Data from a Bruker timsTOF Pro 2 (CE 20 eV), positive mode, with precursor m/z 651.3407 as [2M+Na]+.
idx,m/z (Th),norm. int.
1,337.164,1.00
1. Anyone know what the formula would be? C17H22N4O2
2. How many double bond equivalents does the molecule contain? 9
